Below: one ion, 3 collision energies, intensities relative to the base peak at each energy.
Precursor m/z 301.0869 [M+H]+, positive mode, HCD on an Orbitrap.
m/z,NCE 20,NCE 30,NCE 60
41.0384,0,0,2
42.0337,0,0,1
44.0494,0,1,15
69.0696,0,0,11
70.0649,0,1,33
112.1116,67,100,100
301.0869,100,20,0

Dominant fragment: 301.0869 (C14H19Cl2N2O+) at low energy, 112.1116 (C7H14N+) at high energy.
Fragments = 112.1116 C7H14N+, 70.0649 C4H8N+, 69.0696 C5H9+, 44.0494 C2H6N+
Formula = C14H18Cl2N2O
Smiles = c1c(Cl)cc(NC(=O)CN2CCC(C)CC2)cc1Cl
